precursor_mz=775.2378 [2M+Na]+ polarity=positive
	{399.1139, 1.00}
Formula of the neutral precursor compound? C16H19F3N2O5. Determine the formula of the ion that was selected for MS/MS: C32H38F6N4NaO10+. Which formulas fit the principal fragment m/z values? 399.1139 C16H19F3N2NaO5+. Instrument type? Bruker timsTOF Pro 2. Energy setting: 20/40/60 eV combined. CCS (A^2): 256.6.
